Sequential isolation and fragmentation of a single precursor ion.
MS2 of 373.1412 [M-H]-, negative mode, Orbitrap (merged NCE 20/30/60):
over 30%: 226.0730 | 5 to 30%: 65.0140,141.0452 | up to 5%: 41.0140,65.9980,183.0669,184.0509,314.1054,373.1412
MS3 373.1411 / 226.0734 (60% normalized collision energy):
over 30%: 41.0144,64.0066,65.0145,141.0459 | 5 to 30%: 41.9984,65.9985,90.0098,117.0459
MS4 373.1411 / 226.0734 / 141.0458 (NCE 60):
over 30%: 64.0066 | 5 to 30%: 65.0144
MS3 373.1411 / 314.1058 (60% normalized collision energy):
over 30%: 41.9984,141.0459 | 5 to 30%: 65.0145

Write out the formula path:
C20H17N6O2-, minus C9H9NO gives C11H8N5O-
C20H17N6O2-, minus C2H5NO gives C18H12N5O-
FORMULA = C20H18N6O2
SMILES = NC(=O)CC(Nc1nc2c(cnn2-c2ccccc2)c(=O)[nH]1)c1ccccc1
